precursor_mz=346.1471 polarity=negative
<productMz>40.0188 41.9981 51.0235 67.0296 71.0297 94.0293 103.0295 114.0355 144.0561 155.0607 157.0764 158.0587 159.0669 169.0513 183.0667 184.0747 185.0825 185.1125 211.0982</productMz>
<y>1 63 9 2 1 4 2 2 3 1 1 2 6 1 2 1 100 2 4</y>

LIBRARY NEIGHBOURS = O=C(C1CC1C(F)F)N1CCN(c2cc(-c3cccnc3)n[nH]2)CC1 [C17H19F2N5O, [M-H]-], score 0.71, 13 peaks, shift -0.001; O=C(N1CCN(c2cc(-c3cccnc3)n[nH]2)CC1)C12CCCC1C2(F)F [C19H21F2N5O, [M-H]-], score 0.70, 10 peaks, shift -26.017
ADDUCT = [M-H]-
CANDIDATE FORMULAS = C16H23F2NO5 (-0.2 ppm), C19H25NO3S (-3.3 ppm), C17H19F2N5O (-4.0 ppm), C11H27ClFN5O2S (-4.1 ppm); 27 CHNOPSFCl formulas within 5 ppm
FORMULA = C17H19F2N5O
SMILES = C=CCC(F)(F)C(=O)N1CCN(c2cc(-c3cccnc3)[nH]n2)CC1
INSTRUMENT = Orbitrap ID-X
COLLISION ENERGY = 60% (normalized)
